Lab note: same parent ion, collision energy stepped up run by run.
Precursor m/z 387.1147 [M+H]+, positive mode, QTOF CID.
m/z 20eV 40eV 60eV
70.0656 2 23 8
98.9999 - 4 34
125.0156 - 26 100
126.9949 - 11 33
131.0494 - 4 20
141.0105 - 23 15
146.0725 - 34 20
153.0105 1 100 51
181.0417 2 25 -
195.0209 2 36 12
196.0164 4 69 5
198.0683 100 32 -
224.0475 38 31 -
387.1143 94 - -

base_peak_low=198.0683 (C10H13ClNO+); base_peak_high=125.0156 (C7H6Cl+)
- Which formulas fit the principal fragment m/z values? 224.0475 C11H11ClNO2+; 198.0683 C10H13ClNO+; 196.0164 C9H7ClNO2+; 195.0209 C10H8ClO2+; 181.0417 C10H10ClO+; 153.0105 C8H6ClO+; 141.0105 C7H6ClO+; 131.0494 C9H7O+
- Molecular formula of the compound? C17H23ClN2O4S
- Which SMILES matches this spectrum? CS(=O)(=O)CC1(CNC(=O)N2CCC(Oc3ccccc3Cl)C2)CC1
- Which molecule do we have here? 3-(2-chlorophenoxy)-N-{[1-(methanesulfonylmethyl)cyclopropyl]methyl}pyrrolidine-1-carboxamide
